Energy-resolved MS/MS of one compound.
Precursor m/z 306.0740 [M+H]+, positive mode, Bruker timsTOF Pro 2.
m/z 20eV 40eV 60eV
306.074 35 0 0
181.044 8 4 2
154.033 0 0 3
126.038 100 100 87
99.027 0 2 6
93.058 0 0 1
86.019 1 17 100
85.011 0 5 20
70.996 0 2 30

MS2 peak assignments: 126.038 C6H8NS+. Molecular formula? C14H15N3OS2. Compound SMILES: n1(Cc2nc(C)c(C)s2)cnc2sc(C)c(C)c2c1=O.
